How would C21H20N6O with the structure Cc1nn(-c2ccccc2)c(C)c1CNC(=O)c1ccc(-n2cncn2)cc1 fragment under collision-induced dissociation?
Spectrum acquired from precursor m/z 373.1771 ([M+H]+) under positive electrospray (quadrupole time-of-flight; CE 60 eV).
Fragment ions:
185.1078/100 [C12H13N2+]
144.0810/77
143.0736/69
118.0656/41 [C8H8N+]
172.0510/32 [C9H6N3O+]
128.0496/30
118.0291/30 [C7H4NO+]
77.0389/27 [C6H5+]
Collision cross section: 200.9
